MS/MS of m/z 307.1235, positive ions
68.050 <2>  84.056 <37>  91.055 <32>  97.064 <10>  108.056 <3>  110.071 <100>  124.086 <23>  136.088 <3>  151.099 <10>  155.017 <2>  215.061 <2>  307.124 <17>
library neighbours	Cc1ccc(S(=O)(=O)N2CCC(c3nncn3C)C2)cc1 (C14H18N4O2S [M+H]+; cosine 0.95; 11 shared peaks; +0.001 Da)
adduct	[M+H]+
formula	C14H18N4O2S
fragments	151.099 C7H11N4+; 124.086 C6H10N3+; 110.071 C5H8N3+; 91.055 C7H7+; 84.056 C3H6N3+
groups	sulfonamide, benzene ring, pyrrolidine
smiles	n1(C)cnnc1C1CCN(S(=O)(=O)c2cccc(C)c2)C1
name	4-methyl-3-[1-(3-methylbenzenesulfonyl)pyrrolidin-3-yl]-4H-1,2,4-triazole
instrument	Bruker timsTOF Pro 2
collision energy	40 eV
